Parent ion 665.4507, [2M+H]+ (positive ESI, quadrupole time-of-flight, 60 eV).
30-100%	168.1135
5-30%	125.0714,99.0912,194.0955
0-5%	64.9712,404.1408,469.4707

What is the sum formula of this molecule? C18H28N4O2. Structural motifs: tertiary amine; urea; piperazine. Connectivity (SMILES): C1CN(C(=O)NC2CCCC(C3CC3)C2)CCN1Cc1ccon1.
